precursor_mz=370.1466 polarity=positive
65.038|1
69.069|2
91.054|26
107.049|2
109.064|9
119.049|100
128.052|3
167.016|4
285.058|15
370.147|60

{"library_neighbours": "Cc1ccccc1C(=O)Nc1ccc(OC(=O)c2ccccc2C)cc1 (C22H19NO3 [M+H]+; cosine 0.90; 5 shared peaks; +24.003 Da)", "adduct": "[M+H]+", "formula": "C21H23NO3S", "smiles": "COc1ccc(C(=S)N2CCCCC2)cc1OC(=O)c1cccc(C)c1", "instrument": "Orbitrap ID-X", "collision_energy": "merged NCE 20/45/60"}
